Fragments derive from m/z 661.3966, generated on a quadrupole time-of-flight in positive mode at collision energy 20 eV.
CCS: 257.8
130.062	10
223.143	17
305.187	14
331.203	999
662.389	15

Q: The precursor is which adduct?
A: [2M+H]+
Q: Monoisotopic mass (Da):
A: 330.1943
Q: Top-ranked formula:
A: C19H26N2O3
Q: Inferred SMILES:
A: COc1ccc(C2(CNC(=O)C3CCC(=O)N3)CCCCC2)cc1
